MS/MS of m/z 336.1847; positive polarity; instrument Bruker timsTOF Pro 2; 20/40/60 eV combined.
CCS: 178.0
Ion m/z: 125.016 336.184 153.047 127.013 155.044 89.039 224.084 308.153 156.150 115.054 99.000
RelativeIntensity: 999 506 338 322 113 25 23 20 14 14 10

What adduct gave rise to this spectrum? [M+H]+. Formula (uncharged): C18H26ClN3O. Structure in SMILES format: c1(Cl)ccccc1C(C)(C)C(=O)N1CCN(C2CCNC2)CC1.
